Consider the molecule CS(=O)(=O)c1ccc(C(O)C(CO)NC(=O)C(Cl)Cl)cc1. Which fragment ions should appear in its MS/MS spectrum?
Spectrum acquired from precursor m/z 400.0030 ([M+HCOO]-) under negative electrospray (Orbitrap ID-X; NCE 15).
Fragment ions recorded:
227.038 21 C10H11O4S-
232.054 32
270.042 24
290.025 81 C11H13ClNO4S-
353.996 999 C12H14Cl2NO5S-
